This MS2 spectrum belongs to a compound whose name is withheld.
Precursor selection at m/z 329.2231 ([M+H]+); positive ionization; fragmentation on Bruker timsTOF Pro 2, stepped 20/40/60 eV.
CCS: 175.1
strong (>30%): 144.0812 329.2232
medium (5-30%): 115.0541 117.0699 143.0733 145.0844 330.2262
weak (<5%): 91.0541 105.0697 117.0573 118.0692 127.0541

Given [M+H]+, one obtains M = 329.2231 - 1.0073 = 328.2158 Da.
Within 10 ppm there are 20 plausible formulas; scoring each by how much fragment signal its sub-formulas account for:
C11H30FN6O2P +1.9 ppm, 65%
C20H28N2O2 +2.3 ppm, 83%
C13H25FN8O +7.0 ppm, 25%
C25H28 -10.0 ppm, 18%
Given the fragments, C20H28N2O2 is the most plausible formula (+2.3 ppm; RDBE 8).
How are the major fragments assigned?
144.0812 C10H10N+, loss of C10H19NO2
143.0733 C10H9N+, loss of C10H20NO2
127.0541 C10H7+, loss of C10H22N2O2
117.0573 C8H7N+, loss of C12H22NO2
115.0541 C9H7+, loss of C11H22N2O2
91.0541 C7H7+, loss of C13H22N2O2; benzyl/tropylium
Fragment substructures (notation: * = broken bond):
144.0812 *CCc1ccc2[nH]ccc2c1
143.0733 *CCc1ccc2[nH]ccc2c1
117.0573 *c1ccc2[nH]ccc2c1
These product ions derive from O=C(O)CCCC1CCCC(NCCc2ccc3[nH]ccc3c2)C1, molecular formula C20H28N2O2.
